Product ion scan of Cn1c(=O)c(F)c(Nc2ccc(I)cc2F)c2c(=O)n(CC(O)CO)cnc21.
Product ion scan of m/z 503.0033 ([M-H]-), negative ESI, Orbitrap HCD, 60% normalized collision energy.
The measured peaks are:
408.9588	8
365.9532	4
350.9290	4
239.0491	5
126.9045	100	I-
